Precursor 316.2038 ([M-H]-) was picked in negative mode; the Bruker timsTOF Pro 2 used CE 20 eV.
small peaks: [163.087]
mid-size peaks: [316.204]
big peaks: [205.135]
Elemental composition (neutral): C18H27N3O2
Q: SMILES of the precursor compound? Cc1ccc(NC(=O)NC2CCCC2)cc1C(=O)N(C)C(C)C
